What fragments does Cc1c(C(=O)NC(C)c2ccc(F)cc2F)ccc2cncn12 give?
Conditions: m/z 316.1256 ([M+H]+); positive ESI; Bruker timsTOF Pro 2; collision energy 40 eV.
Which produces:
104.050; 15% / 106.066; 41% / 121.076; 16% / 131.061; 69% / 141.052; 31% = C8H7F2+ /
149.072; 34% / 159.056; 100% = C9H7N2O+ / 176.083; 28% = C9H10N3O+
